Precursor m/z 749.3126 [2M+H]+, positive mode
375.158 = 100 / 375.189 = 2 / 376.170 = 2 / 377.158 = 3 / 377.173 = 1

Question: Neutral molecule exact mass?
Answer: 374.1510
Question: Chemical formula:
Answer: C19H23ClN4O2
Question: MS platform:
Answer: Bruker timsTOF Pro 2
Question: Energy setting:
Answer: 20 eV
Question: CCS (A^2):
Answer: 277.4
